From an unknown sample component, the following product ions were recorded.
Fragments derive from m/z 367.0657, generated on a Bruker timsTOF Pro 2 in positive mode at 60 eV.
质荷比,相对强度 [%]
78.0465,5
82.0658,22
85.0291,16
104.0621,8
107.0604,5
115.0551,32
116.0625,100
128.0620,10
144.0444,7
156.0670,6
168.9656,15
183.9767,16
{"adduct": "[M+H]+", "neutral_mass": "366.0579", "precursor_ion": "C16H20BrN2O3+", "fragments": "183.9767 C7H7BrN+, 85.0291 C4H5O2+, 82.0658 C5H8N+", "formula": "C16H19BrN2O3", "rdbe": "8", "groups": "amide, lactam, benzene ring, piperazine, aryl bromide", "smiles": "CCOC1CC1C(=O)N1CCNC(=O)C1c1ccc(Br)cc1", "name": "3-(4-bromophenyl)-4-(2-ethoxycyclopropanecarbonyl)piperazin-2-one"}
